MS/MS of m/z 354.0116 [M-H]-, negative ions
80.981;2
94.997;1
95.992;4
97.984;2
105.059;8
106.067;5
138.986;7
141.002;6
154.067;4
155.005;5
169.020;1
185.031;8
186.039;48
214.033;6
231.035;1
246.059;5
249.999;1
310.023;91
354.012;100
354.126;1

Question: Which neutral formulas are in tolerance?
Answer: C14H13NO6S2 (+1.3 ppm), C14H11ClFN3O3S (-1.4 ppm), C8H17ClF2N3O2PS2 (+9.1 ppm); 133 CHNOPSFCl formulas within 10 ppm
Question: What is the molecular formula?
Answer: C14H13NO6S2
Question: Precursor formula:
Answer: C14H12NO6S2-
Question: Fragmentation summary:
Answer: 310.023 C13H12NO4S2-, 155.005 C6H5NO2S-, 141.002 C6H5O2S-, 138.986 C6H3O2S-, 106.067 C7H8N-, 105.059 C7H7N-
Question: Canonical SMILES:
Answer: OC(=O)c1cc(C)ccc1NS(=O)(=O)c1csc(C(=O)OC)c1
Question: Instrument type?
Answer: Bruker timsTOF Pro 2
Question: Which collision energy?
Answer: stepped 20/40/60 eV
Question: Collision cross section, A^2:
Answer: 177.0
